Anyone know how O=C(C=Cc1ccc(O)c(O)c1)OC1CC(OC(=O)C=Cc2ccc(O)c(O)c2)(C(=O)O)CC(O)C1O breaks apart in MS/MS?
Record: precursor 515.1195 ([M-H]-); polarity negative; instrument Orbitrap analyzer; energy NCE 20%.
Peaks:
161.024 (2), 179.035 (5), 191.056 (66), 335.076 (5), 353.087 (100), 515.118 (4)
